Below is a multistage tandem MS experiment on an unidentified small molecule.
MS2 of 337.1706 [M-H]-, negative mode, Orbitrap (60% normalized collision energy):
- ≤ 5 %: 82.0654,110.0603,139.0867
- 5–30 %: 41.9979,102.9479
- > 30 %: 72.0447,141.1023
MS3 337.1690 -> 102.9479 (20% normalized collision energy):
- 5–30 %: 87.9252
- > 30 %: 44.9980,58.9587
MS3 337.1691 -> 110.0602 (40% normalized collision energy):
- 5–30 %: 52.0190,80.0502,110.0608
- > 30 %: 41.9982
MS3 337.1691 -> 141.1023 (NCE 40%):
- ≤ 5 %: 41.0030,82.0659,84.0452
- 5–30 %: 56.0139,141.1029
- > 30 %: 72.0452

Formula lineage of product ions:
C16H25N4O2S- -(C10H17N3OS)-> C6H8NO-
C16H25N4O2S- -(C9H12N2OS)-> C7H13N2O-
FORMULA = C16H26N4O2S
SMILES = CNC(=O)C1CCCN(C(=O)Nc2sc(C)nc2CC(C)C)C1
